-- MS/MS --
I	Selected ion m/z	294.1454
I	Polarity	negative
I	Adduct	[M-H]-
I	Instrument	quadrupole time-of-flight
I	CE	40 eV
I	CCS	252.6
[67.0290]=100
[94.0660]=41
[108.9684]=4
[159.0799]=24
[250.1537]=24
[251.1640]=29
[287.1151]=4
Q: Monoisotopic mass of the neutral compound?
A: 295.1532
Q: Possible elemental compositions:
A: C12H23F2N3OS (-1.1 ppm), C9H22ClN7O2 (+1.1 ppm), C14H21N3O4 (-1.8 ppm), C13H24F2NO2P (+4.8 ppm), C17H23ClFN (+8.0 ppm); 19 CHNOPSFCl formulas within 10 ppm
Q: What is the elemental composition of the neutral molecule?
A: C14H21N3O4
Q: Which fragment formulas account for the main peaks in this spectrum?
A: 250.1537 C13H20N3O2-, 94.0660 C6H8N-, 67.0290 C3H3N2-
Q: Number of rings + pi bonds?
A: 6
Q: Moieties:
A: carboxylic acid; amide; methoxy; piperidine; pyrazole
Q: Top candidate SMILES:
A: C1N(C(=O)C(C)n2cccn2)CCCC1(COC)C(=O)O
Q: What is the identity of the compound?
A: 3-(methoxymethyl)-1-[2-(1H-pyrazol-1-yl)propanoyl]piperidine-3-carboxylic acid
